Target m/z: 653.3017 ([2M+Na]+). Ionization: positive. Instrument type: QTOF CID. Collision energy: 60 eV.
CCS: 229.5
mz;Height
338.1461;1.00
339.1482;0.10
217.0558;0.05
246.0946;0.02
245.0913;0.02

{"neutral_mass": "315.1558", "formula": "C15H20F3N3O", "fragments": "217.0558 C7H9F3N2NaO+", "smiles": "CCN(Cc1ccccn1)C1CCCN(CC(F)(F)F)C1=O", "name": "3-{ethyl[(pyridin-2-yl)methyl]amino}-1-(2,2,2-trifluoroethyl)piperidin-2-one"}
